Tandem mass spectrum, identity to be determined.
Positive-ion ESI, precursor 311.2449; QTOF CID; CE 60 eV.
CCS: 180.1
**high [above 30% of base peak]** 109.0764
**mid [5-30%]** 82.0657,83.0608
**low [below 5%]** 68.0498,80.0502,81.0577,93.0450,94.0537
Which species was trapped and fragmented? [M+H]+
Molecular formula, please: C16H30N4O2
Which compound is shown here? 1-[1-(1-tert-butyl-3-methyl-1H-pyrazol-4-yl)ethyl]-3-[(2S)-1-hydroxy-3-methylbutan-2-yl]urea
Report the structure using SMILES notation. Cc1nn(C(C)(C)C)cc1C(C)NC(=O)NC(CO)C(C)C
